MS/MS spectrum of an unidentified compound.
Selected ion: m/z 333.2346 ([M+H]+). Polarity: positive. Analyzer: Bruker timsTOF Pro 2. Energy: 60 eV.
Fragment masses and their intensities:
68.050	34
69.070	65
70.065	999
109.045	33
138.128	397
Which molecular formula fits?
C20H29FN2O
Compound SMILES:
CC(C)(CNC(=O)C1CCCN1C1CCCC1)c1cccc(F)c1
